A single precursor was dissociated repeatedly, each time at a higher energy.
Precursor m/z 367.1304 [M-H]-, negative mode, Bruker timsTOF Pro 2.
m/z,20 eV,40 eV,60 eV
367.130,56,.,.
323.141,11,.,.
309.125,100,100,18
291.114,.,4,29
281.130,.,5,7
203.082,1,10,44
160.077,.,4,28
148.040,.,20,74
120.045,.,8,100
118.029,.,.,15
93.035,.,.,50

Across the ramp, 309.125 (C18H17N2O3-) is the base peak at the low end and 120.045 (C7H6NO-) at the high end.
FRAGMENTS: 323.141 C19H19N2O3-; 309.125 C18H17N2O3-; 291.114 C18H15N2O2-; 160.077 C10H10NO-; 148.040 C8H6NO2-; 120.045 C7H6NO-; 118.029 C7H4NO-; 93.035 C6H5O-
FORMULA: C20H20N2O5
SMILES: O=C(O)COc1cccc(CNC(=O)c2ccc(N3CCCC3=O)cc2)c1
